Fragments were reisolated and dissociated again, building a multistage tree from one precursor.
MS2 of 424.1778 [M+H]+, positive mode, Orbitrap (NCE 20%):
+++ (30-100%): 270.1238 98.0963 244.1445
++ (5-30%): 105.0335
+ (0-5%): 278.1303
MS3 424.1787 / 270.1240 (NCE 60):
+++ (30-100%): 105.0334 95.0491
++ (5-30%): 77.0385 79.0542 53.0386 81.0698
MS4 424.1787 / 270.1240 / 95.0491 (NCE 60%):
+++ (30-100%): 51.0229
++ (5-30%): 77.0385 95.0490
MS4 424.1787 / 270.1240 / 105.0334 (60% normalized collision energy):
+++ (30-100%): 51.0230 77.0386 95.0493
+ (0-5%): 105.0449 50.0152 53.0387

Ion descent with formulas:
C22H23FN5O3+, minus C7H7FN2O gives C15H16N3O2+, minus C9H9N3O gives C6H7O+
C22H23FN5O3+, minus C7H7FN2O gives C15H16N3O2+, minus C8H11N3O gives C7H5O+
{"formula": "C22H22FN5O3", "smiles": "NC(=O)c1cc(NC(=O)N2CCCCCC2c2noc(-c3ccccc3)n2)ccc1F"}
